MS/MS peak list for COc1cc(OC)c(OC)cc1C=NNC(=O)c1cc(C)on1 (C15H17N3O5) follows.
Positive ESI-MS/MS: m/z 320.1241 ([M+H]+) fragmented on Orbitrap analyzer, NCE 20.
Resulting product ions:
320.124 1000 <C15H18N3O5+>
237.087 71 <C11H13N2O4+>
196.097 34 <C10H14NO3+>
194.081 141 <C10H12NO3+>
179.058 61 <C9H9NO3+>
167.070 83 <C9H11O3+>
152.046 46 <C6H6N3O2+>
139.075 23 <C8H11O2+>
127.050 21 <C5H7N2O2+>
